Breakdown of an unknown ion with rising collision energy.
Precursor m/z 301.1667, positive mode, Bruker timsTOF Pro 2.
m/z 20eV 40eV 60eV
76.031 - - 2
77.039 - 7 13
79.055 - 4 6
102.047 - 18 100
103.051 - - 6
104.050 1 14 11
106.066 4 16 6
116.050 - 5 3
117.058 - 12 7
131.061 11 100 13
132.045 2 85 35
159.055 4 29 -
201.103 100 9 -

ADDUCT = [M+H]+
FRAGMENTS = 201.103 C12H13N2O+; 159.055 C9H7N2O+; 132.045 C8H6NO+; 131.061 C8H7N2+; 117.058 C8H7N+; 106.066 C7H8N+; 104.050 C7H6N+; 77.039 C6H5+
FORMULA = C16H20N4O2
SMILES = CCCc1nc(C(NC(=O)NC2CC2)c2ccccc2)no1
NAME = 3-cyclopropyl-1-[phenyl(5-propyl-1,2,4-oxadiazol-3-yl)methyl]urea
